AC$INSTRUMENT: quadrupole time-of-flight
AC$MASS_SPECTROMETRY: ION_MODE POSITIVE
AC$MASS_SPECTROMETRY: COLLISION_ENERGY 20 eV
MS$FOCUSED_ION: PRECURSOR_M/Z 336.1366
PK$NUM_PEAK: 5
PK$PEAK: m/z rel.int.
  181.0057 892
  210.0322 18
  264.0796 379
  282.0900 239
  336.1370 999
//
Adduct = [M+H]+
Formula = C18H22ClNO3
Fragments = 282.0900 C14H17ClNO3+; 264.0796 C14H15ClNO2+; 181.0057 C9H6ClO2+
Groups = amide; benzene ring; piperidine; aryl chloride
Smiles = O=C(c1cc(Cl)cc2c1OCC2)N1CCC(OC2CCC2)CC1
Name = 1-(5-chloro-2,3-dihydro-1-benzofuran-7-carbonyl)-4-cyclobutoxypiperidine
